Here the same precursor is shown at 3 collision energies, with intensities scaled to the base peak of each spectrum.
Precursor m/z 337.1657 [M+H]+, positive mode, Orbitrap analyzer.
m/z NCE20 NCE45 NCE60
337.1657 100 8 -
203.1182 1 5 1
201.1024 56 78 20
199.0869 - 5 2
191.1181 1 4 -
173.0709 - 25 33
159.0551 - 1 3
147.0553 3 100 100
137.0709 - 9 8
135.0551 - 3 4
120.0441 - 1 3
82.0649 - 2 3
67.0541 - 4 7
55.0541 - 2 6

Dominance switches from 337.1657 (C19H21N4O2+) to 147.0553 (C8H7N2O+) across the collision energy range.
{"fragments": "201.1024 C12H13N2O+; 173.0709 C10H9N2O+; 147.0553 C8H7N2O+", "formula": "C19H20N4O2", "smiles": "c1(C2CC2)ccc(OCC2CCN(c3nc4ccccc4o3)C2)nn1"}
